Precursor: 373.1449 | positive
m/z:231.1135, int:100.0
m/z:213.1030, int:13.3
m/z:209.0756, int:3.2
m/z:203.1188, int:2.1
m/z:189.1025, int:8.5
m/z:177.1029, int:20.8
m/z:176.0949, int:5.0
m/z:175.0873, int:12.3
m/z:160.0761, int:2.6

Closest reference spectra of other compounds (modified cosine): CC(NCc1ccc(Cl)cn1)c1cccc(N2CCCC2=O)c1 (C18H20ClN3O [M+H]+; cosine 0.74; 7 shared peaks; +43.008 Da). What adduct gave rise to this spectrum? [M+H]+. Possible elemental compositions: C12H23F2N4O5P (+0.6 ppm), C17H20N6O2S (+2.1 ppm), C12H21ClN10S (+4.4 ppm), C18H25ClO6 (+9.8 ppm); 106 CHNOPSFCl formulas within 10 ppm. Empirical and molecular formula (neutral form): C17H20N6O2S. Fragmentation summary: 231.1135 C13H15N2O2+; 213.1030 C13H13N2O+; 209.0756 C10H13N2OS+; 189.1025 C11H13N2O+; 177.1029 C10H13N2O+; 175.0873 C10H11N2O+. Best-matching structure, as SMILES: O=C(CCSc1nnnn1C1CC1)Nc1ccc(N2CCCC2=O)cc1. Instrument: Bruker timsTOF Pro 2. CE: 40 eV. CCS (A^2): 178.5.
